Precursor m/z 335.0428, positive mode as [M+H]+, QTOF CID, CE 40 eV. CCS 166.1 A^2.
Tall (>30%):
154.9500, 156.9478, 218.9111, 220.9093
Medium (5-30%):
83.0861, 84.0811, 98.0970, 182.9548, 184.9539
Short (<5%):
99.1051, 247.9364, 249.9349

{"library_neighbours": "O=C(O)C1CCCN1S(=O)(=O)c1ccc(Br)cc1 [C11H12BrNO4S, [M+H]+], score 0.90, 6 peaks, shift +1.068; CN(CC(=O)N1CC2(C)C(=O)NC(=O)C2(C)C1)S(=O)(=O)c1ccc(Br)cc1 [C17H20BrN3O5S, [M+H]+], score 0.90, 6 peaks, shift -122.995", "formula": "C12H19BrN2O2S", "fragments": "247.9364 C7H7BrNO2S+; 218.9111 C6H4BrO2S+; 154.9500 C6H4Br+; 99.1051 C6H13N+; 98.0970 C6H12N+; 84.0811 C5H10N+; 83.0861 C6H11+", "groups": "primary amine; sulfonamide; benzene ring; aryl bromide", "smiles": "CCC(N)(CC)CNS(=O)(=O)c1ccccc1Br", "name": "N-(2-amino-2-ethylbutyl)-2-bromobenzene-1-sulfonamide"}
